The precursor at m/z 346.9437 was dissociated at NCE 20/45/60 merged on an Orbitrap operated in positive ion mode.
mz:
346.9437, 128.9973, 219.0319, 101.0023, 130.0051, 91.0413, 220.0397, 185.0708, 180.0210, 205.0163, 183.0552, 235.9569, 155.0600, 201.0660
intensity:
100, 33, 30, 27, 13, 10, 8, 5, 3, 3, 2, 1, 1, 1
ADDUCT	[M+H]+
FORMULA	C11H8ClIN2O
FRAGMENTS	220.0397 C11H9ClN2O+, 219.0319 C11H8ClN2O+, 205.0163 C10H6ClN2O+, 185.0708 C11H9N2O+, 130.0051 C5H5ClNO+, 128.9973 C5H4ClNO+, 91.0413 C6H5N+
NEUTRAL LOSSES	I (an iodine radical) to 220.0397; HI (hydrogen iodide) to 219.0319
GROUPS	pyridine; aryl chloride
SMILES	Cc1nc(I)ccc1Oc1ccnc(Cl)c1
NAME	3-((2-chloropyridin-4-yl)oxy)-6-iodo-2-methylpyridine
